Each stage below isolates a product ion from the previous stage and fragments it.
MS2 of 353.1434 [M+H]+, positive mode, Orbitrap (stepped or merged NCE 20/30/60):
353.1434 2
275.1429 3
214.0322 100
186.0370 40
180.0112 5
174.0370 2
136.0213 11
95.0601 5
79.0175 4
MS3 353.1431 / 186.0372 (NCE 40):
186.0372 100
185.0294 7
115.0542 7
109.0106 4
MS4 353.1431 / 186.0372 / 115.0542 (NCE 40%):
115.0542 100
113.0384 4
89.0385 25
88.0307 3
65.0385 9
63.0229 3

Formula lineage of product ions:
C19H21N4OS+, minus C8H13N3O gives C11H8NS+
Neutral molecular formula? C19H20N4OS
Output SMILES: Cc1[nH]ncc1CCCNCc1ccc(-c2nc3ccccc3s2)o1
